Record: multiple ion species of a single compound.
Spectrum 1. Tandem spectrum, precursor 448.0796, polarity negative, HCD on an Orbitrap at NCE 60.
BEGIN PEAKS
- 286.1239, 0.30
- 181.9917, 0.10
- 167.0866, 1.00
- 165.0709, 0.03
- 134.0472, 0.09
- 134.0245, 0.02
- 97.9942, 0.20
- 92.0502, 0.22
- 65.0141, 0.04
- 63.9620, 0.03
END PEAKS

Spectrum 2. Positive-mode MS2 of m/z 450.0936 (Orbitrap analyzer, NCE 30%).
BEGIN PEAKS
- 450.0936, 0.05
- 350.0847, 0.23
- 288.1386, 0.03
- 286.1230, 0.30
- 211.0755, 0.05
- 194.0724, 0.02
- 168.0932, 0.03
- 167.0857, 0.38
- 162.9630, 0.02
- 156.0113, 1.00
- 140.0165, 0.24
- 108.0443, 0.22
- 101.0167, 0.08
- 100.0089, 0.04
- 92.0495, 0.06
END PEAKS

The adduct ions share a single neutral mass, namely 449.0869 from 448.0796 as [M-H]-, 449.0863 from 450.0936 as [M+H]+.
{"formula": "C23H19N3O3S2", "fragments": "from the [M+H]+ precursor, 350.0847 C20H16NO3S+, 286.1230 C20H16NO+, 167.0857 C13H11+, 156.0113 C6H6NO2S+, 140.0165 C6H6NOS+", "smiles": "O=C(Nc1ccc(S(=O)(=O)Nc2nccs2)cc1)C(c1ccccc1)c1ccccc1"}
